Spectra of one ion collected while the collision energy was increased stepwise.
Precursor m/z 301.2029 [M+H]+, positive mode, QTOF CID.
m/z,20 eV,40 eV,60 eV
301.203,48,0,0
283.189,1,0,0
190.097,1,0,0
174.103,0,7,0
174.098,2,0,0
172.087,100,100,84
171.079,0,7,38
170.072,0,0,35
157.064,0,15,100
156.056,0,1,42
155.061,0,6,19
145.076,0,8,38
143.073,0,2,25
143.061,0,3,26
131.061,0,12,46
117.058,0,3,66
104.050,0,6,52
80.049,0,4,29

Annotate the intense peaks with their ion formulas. 172.087 C10H10N3+; 170.072 C10H8N3+; 156.056 C9H6N3+; 155.061 C10H7N2+; 143.061 C9H7N2+; 80.049 C5H6N+
Anyone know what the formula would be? C17H24N4O
SMILES: Cn1cc(CNCC2(O)CCCCC2)c(-c2ccncc2)n1
